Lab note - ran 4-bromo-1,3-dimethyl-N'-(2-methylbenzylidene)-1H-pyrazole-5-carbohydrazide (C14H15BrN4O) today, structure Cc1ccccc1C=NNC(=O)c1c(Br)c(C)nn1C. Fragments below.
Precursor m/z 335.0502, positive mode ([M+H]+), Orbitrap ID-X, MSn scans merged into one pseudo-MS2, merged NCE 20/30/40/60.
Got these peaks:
174.9866=100 95.0603=59 335.0503=45 96.0681=43 118.0650=40 91.0540=27 161.0709=14 81.0447=11 65.0385=9 117.0571=8 200.9658=6 68.0494=5 217.9926=4 54.0338=4 55.0416=3 42.0338=2
